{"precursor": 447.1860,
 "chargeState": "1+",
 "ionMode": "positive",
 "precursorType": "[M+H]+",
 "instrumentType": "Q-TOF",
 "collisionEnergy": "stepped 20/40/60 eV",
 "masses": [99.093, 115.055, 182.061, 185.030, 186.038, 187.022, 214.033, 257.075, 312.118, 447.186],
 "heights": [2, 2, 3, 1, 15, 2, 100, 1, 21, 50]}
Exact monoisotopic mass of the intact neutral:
446.1776
Provide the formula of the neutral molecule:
C25H26N4O2S
Fragmentation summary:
312.118 C17H18N3OS+, 214.033 C12H8NOS+, 186.038 C11H8NS+
Elucidated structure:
O=C(CN1CCN(C(=O)c2cccnc2Sc2ccccc2)CC1)NCc1ccccc1
